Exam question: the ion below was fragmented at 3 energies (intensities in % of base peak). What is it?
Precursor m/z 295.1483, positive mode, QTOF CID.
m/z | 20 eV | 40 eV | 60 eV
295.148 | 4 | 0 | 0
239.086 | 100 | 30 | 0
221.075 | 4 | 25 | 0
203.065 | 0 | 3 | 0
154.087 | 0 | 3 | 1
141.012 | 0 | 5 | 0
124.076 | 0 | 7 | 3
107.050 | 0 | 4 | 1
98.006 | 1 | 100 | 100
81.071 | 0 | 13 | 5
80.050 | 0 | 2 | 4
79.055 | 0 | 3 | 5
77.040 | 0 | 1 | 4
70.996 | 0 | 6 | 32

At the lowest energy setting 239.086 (C11H15N2O2S+) is the base peak; at the highest, 98.006 (C4H4NS+) is.
{"adduct": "[M+H]+", "formula": "C15H22N2O2S", "smiles": "CC(C)(C)OC(=O)C1CC2CCC1N2Cc1cscn1"}
